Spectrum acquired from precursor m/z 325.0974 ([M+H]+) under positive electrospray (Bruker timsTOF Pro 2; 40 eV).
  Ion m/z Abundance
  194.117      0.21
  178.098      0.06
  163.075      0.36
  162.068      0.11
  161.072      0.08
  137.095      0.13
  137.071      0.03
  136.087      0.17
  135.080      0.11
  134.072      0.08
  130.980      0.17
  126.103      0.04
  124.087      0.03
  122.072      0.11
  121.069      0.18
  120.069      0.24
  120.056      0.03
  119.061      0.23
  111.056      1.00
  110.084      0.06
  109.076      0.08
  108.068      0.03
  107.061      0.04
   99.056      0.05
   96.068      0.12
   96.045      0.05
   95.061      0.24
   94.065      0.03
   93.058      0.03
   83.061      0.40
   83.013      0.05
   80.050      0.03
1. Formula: C13H16N4O4S
2. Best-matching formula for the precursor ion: C13H17N4O4S+
3. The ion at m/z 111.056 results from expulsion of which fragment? C8H10N2O3S
4. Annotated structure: CN1C(=O)CC(NS(=O)(=O)c2ccco2)C1c1ccnn1C
